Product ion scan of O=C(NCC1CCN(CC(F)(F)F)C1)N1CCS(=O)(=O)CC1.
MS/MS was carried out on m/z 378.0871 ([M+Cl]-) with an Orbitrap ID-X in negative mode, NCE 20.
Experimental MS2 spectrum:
intense (over 30%)	44.998 378.087
moderate (5 to 30%)	170.004 342.110
